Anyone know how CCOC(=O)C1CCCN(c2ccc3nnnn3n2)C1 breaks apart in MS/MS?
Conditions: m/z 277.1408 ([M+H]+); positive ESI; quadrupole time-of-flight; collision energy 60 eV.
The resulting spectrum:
166.0871 <100>, 120.0817 <29>, 93.0581 <10>, 91.0548 <9>, 84.0816 <13>, 82.0662 <10>, 80.0504 <16>, 77.0396 <11>
